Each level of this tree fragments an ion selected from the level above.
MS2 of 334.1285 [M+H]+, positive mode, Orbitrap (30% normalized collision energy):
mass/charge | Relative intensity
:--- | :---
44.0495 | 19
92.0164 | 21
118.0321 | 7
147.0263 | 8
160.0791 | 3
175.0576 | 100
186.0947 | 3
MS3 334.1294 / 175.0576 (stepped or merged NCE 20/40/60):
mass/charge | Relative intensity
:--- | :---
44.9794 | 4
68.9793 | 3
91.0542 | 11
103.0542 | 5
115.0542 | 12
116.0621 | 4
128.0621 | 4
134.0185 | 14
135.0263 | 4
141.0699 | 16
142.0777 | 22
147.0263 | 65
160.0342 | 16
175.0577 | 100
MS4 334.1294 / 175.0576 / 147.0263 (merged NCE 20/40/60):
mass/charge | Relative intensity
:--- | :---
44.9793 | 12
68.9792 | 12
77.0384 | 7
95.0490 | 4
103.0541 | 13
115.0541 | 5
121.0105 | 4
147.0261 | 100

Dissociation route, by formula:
C18H24NOS2+, minus C7H13NOS gives C11H11S+, minus C2H4 gives C9H7S+
{"formula": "C18H23NOS2", "smiles": "CC(Cc1csc2ccccc12)NC(=O)CSC1CCCC1"}
